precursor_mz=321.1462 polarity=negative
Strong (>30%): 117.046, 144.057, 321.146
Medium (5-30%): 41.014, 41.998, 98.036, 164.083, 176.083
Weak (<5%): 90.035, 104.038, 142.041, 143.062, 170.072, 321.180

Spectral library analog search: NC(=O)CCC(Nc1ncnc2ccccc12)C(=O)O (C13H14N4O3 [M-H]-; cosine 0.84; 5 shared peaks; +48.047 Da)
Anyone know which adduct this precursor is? [M-H]-
What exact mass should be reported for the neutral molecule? 322.1542
Give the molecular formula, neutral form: C17H18N6O
Write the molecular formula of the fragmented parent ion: C17H17N6O-
Annotate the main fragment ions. 164.083 C8H10N3O-, 144.057 C8H6N3-, 41.998 CNO-
Annotated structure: O=c1[nH]nc(C2C(C3CC3)CCN2c2ncnc3ccccc23)[nH]1
MS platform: Orbitrap ID-X, MSn scans merged into one pseudo-MS2
CE: NCE 20/40/45/60 merged
